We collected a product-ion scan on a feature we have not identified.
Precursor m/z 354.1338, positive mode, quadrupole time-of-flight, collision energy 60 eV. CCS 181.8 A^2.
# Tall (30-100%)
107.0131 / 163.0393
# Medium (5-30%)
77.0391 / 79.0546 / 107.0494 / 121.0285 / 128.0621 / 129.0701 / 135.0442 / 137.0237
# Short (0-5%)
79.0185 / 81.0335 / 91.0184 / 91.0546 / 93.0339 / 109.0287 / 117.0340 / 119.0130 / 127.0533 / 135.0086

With [M+H]+ as the ion type, we get M = 354.1338 - 1.0073 = 353.1265.
Considering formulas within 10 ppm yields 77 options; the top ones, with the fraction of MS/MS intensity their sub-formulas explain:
C20H19NO5 +0.6 ppm, 97%
C13H19N7O3S -1.4 ppm, 98%
C15H20ClN5O3 +3.0 ppm, 99%
C14H20N5O4P +3.5 ppm, 99%
Parsimony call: C20H19NO5 (+0.6 ppm, RDBE 12) beats C15H20ClN5O3, which covers the fragments equally but needs more heteroatom kinds.
Peak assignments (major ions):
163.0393 C9H7O3+, loss of C11H13NO2
135.0442 C8H7O2+, loss of C12H13NO3
107.0494 C7H7O+, loss of C13H13NO4
107.0131 C6H3O2+, loss of C14H17NO3
77.0391 C6H5+, loss of C14H15NO5; phenyl
Fragmentation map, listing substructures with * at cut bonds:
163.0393 *C(=O)c1cccc2c1OCCO2
135.0442 *c1cccc2c1OCCO2
77.0391 *c1ccccc1
So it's O=C(O)C1CN(C(=O)c2cccc3c2OCCO3)CC1c1ccccc1, which fits C20H19NO5.
